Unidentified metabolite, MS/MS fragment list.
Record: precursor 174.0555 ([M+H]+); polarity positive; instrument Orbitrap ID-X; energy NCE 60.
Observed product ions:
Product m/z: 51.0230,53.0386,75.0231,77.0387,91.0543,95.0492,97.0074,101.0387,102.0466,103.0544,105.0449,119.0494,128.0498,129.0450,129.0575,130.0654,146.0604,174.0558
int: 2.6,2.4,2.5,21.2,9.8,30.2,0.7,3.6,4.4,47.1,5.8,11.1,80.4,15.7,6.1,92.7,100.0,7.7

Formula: C10H7NO2
Smiles: O=C(O)c1cnc2ccccc2c1
Name: Quinoline-3-carboxylic acid
Reported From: Portulaca oleracea
